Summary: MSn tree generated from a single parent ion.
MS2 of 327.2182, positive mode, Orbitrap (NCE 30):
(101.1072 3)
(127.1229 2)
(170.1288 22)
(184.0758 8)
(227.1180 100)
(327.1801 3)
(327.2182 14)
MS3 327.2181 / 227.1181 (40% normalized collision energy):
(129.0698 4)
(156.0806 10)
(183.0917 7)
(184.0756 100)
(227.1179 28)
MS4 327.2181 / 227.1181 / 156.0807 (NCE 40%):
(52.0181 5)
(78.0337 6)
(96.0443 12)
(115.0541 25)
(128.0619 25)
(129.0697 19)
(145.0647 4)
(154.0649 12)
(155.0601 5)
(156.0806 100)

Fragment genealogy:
C19H27N4O+, minus C5H12N2 gives C14H15N2O+, minus C3H5NO gives C11H10N+
1. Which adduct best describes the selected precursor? [M+H]+
2. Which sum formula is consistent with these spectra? C19H26N4O
3. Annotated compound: 1-METHYL-N-[2-(4-METHYLPIPERAZIN-1-YL)ETHYL]-4-PHENYL-1H-PYRROLE-2-CARBOXAMIDE
4. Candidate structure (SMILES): C1CN(C)CCN1CCNC(=O)c1cc(-c2ccccc2)cn1C
